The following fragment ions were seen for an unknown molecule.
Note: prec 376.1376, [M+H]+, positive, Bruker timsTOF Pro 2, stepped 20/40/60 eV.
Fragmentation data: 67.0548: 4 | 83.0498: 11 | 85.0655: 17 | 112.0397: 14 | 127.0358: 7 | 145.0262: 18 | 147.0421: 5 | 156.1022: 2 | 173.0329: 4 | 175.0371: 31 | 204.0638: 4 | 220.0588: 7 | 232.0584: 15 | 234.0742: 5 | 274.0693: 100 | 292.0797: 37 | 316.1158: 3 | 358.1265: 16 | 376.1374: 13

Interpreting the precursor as [M+H]+ gives M = 376.1376 - 1.0073, i.e. 375.1303 Da.
Formula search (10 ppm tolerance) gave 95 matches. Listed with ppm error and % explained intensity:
C13H22N5O6P -1.2 ppm, 100%
C14H22ClN5O5 -1.7 ppm, 100%
C14H23FN5O2PS +2.4 ppm, 100%
C17H20F3NO5 +2.6 ppm, 100%
C15H17N7O5 +3.2 ppm, 100%
Coverage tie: C17H20F3NO5 and C15H17N7O5. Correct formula C17H20F3NO5, mass error +2.6 ppm, RDBE 7.
So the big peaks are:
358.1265 C17H19F3NO4+, loss of water (H2O)
292.0797 C12H13F3NO4+, loss of C5H8O
274.0693 C12H11F3NO3+, loss of C5H10O2
232.0584 C10H9F3NO2+, loss of C7H12O3
175.0371 C8H6F3O+, loss of C9H15NO4
145.0262 C7H4F3+, loss of C10H17NO5
112.0397 C5H6NO2+, loss of C12H15F3O3
85.0655 C5H9O+, loss of C12H12F3NO4
83.0498 C5H7O+, loss of C12H14F3NO4
For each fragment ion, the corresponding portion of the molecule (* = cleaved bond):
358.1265 *C(=O)CCN(C(=O)COc1cccc(C(F)(F)F)c1)C1CCOCC1
292.0797 *N(CCC(=O)O)C(=O)COc1cccc(C(F)(F)F)c1
274.0693 *C(=O)CCN(*)C(=O)COc1cccc(C(F)(F)F)c1
232.0584 *CN(*)C(=O)COc1cccc(C(F)(F)F)c1
The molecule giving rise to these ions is O=C(O)CCN(C(=O)COc1cccc(C(F)(F)F)c1)C1CCOCC1 (C17H20F3NO5).
